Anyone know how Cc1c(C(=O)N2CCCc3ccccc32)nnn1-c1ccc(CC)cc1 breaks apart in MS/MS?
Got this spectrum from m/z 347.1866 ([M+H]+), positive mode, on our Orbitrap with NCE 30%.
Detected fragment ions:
146.0961|1.00,158.0598|0.03 (C10H8NO+),158.0961|0.06,160.0755|0.08 (C10H10NO+),186.0912|0.14,188.1068|0.08,319.1801|0.09
